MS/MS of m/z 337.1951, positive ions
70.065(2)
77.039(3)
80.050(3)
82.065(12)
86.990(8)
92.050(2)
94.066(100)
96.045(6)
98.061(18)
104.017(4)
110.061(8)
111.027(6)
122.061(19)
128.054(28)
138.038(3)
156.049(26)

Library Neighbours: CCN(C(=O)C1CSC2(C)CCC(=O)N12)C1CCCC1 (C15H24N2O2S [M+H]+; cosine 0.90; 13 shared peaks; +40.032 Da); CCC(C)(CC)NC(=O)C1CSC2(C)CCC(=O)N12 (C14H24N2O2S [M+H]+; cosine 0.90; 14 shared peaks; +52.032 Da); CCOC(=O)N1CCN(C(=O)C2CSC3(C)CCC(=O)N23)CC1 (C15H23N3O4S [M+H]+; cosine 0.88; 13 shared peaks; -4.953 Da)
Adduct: [M+H]+
Neutral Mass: 336.1871
Candidate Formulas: C18H25F5 (+0.5 ppm), C18H28N2O2S (+2.0 ppm), C16H33O3PS (-2.9 ppm), C14H24N8S (+10.0 ppm); 33 CHNOPSFCl formulas within 10 ppm
Formula: C18H28N2O2S
Fragments: 156.049 C7H10NOS+; 128.054 C6H10NS+; 122.061 C7H8NO+; 98.061 C5H8NO+; 94.066 C6H8N+
Smiles: C1CCCC1N(C(=O)C1CSC2(C)CCC(=O)N12)C1CCCC1
Instrument: Bruker timsTOF Pro 2
Collision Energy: 60 eV
Ccs: 179.9
